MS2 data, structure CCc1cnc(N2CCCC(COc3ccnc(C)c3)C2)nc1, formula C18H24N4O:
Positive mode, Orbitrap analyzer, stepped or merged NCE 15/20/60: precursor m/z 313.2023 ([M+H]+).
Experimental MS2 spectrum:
{x = 136.0865 int = 7 | x = 150.1022 int = 80 | x = 176.1180 int = 3 | x = 204.1495 int = 100 | x = 313.2028 int = 2}
